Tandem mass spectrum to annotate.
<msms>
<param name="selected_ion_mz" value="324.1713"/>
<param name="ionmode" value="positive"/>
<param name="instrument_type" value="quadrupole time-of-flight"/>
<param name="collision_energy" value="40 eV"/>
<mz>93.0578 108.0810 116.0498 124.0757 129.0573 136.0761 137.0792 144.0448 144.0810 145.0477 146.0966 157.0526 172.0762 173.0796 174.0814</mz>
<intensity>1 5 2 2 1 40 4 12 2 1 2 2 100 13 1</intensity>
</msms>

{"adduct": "[M+H]+", "neutral_mass": "323.1634", "fragments": "172.0762 C11H10NO+; 144.0448 C9H6NO+; 136.0761 C8H10NO+; 108.0810 C7H10N+", "formula": "C19H21N3O2", "rdbe": "11", "smiles": "O=c1[nH]c(C)cc(C)c1CNC(=O)c1cn(CC)c2ccccc12"}
